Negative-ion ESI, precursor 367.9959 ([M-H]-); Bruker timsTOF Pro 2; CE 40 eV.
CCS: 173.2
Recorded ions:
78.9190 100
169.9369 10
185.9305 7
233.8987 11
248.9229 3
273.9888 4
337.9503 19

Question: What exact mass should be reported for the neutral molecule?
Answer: 369.0034
Question: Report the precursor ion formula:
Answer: C15H15BrNO3S-
Question: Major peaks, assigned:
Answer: 337.9503 C13H9BrNO3S-, 169.9369 C6H3BrO-, 78.9190 Br-
Question: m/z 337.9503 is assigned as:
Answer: C13H9BrNO3S-
Question: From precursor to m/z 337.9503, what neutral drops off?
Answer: C2H6
Question: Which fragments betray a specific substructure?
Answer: 78.9190 = bromide
Question: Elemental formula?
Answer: C15H16BrNO3S
Question: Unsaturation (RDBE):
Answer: 8
Question: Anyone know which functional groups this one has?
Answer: methoxy; sulfonamide; benzene ring; aryl bromide
Question: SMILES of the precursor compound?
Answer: COc1cc(S(=O)(=O)NC(C)c2ccccc2)ccc1Br
